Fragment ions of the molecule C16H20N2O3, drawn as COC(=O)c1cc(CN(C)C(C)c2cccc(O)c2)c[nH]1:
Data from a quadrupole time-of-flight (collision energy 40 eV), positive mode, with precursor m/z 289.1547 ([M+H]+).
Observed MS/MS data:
	(77.039 3) C6H5+
	(78.034 2) C5H4N+
	(91.055 2) C7H7+
	(93.070 3) C7H9+
	(103.054 4) C8H7+
	(106.029 100) C6H4NO+
	(121.065 39) C8H9O+
	(138.055 15) C7H8NO2+
